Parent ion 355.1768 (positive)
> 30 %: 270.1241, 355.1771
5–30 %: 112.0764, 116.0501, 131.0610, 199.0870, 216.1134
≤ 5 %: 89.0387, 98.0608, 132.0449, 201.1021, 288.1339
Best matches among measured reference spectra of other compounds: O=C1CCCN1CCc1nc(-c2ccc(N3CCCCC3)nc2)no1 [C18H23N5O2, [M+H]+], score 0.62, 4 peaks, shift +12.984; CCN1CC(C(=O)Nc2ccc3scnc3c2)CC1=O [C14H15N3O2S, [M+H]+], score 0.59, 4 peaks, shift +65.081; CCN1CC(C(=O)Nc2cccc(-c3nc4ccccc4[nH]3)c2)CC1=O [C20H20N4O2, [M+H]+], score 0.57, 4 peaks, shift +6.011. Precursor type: [M+H]+. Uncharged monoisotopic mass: 354.1692. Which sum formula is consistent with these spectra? C19H22N4O3. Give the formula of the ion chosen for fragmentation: C19H23N4O3+. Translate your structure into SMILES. c1cc(CN2CCCC2=O)cc(-c2noc(C3(C)CCC(=O)NC3)n2)c1. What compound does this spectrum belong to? 5-methyl-5-(3-{3-[(2-oxopyrrolidin-1-yl)methyl]phenyl}-1,2,4-oxadiazol-5-yl)piperidin-2-one. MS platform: Bruker timsTOF Pro 2. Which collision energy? stepped 20/40/60 eV. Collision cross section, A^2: 177.0.
